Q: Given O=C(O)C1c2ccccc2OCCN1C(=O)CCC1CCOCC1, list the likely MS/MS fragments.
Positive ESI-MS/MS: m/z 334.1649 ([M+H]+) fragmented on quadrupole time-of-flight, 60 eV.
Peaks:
148.0766, int 100 (C9H10NO+) / 146.0619, int 3 (C9H8NO+) / 131.0502, int 12 (C9H7O+) / 121.0656, int 8 (C8H9O+) / 120.0813, int 3 (C8H10N+) / 120.0449, int 2 (C7H6NO+) / 103.0551, int 5 (C8H7+) / 95.0864, int 9 (C7H11+) / 93.0710, int 6 (C7H9+) / 91.0554, int 6 (C7H7+) / 79.0553, int 5 (C6H7+) / 77.0399, int 10 (C6H5+)
Ion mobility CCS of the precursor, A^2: 174.1
